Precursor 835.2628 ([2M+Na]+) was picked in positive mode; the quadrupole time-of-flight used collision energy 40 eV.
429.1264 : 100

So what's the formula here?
C20H23FN2O4S
